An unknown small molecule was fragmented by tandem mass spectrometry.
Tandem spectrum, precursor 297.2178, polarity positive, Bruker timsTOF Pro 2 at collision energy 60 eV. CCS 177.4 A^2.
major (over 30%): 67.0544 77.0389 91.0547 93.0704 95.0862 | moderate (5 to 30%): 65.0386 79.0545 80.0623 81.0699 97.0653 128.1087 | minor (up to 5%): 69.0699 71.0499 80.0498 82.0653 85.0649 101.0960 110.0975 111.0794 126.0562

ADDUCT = [M+H]+
PRECURSOR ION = C16H29N2O3+
FORMULA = C16H28N2O3
RDBE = 4
GROUPS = methoxy; urea; pyrrolidine
SMILES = COC1(C)CC(NC(=O)N2CCC3(CCOC3)C2)C1(C)C
